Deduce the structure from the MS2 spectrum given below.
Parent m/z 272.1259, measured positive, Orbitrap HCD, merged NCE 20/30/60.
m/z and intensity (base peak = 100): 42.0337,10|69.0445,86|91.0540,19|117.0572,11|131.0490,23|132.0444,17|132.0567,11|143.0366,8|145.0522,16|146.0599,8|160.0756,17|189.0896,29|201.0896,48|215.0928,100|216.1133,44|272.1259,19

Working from [M+H]+: M = 272.1259 - 1.0073 = 271.1186 Da.
My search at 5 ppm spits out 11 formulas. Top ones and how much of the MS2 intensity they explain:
C12H13N7O +1.7 ppm, 100%
C9H14FN7O2 -2.5 ppm, 88%
C10H18N5O2P -4.4 ppm, 100%
Coverage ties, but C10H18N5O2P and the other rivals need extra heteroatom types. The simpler C12H13N7O is right (+1.7 ppm; RDBE 10).
Top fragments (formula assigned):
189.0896 C10H11N3O+, loss of C2H3N4
91.0540 C7H7+, loss of C5H7N7O
Pieces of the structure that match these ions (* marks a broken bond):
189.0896 *Cn1cc(-c2ccccc2OC)nn1
Taken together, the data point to COc1ccccc1-c1cn(Cc2nnnn2C)nn1 (C12H13N7O).
